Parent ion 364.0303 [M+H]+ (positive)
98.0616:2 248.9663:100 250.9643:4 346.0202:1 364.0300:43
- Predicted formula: C15H14BrN3O3
- Assign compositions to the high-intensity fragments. 248.9663 C10H6BrN2O+
- Write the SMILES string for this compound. c1cc(Br)cc(-n2cc(C(=O)N3CCC(C(=O)O)C3)cn2)c1
- MS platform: Bruker timsTOF Pro 2
- CE: 20 eV
- CCS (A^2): 181.1
